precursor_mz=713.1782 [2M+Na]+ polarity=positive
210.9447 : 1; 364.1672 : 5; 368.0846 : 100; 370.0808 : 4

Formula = C17H16FN3O2S
Instrument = Bruker timsTOF Pro 2
Collision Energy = stepped 20/40/60 eV
Ccs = 290.3
